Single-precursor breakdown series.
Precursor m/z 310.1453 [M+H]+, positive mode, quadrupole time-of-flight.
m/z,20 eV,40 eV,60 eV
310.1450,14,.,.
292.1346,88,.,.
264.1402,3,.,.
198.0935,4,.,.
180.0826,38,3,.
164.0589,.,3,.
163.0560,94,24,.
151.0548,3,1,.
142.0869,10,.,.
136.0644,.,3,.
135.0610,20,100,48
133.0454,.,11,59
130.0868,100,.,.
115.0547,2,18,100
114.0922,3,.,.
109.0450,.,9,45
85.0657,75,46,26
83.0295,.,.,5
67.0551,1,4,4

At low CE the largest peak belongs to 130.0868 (C6H12NO2+); by high CE, 115.0547 (C9H7+) is largest.
{"fragments": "292.1346 C16H19FNO3+, 180.0826 C10H11FNO+, 163.0560 C10H8FO+, 135.0610 C9H8F+, 133.0454 C9H6F+, 130.0868 C6H12NO2+, 115.0547 C9H7+, 109.0450 C7H6F+", "formula": "C16H20FNO4", "smiles": "O=C(O)C(CNC(=O)C1CCCCO1)Cc1cccc(F)c1"}
